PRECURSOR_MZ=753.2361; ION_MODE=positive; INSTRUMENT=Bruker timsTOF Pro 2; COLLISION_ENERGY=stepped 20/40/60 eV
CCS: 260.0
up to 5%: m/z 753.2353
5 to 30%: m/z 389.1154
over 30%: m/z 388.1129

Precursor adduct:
[2M+Na]+
State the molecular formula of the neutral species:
C17H23N3O2S2
